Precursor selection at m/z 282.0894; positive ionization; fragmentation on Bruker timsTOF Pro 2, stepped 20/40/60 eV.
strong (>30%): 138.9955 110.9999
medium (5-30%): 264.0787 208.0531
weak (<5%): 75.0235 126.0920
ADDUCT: [M+H]+
FORMULA: C14H16ClNO3
SMILES: CC(CN(C(=O)c1ccccc1Cl)C1CC1)C(=O)O
